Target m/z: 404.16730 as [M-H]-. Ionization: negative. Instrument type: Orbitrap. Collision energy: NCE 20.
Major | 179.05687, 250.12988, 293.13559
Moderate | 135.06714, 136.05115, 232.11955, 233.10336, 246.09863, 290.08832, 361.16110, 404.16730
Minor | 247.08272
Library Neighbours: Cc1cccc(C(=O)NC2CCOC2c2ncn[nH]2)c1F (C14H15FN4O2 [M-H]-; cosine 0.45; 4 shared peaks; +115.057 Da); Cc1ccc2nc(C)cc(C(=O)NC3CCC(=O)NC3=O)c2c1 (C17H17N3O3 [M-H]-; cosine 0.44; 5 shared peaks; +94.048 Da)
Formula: C17H23N7O5
Precursor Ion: C17H22N7O5-
Rdbe: 10
Groups: amide, imide, urea, pyrrolidine, imidazole
Name: Taltirelin
Smiles: CN1C(=O)CC(C(=O)NC(Cc2cnc[nH]2)C(=O)N2CCCC2C(N)=O)NC1=O
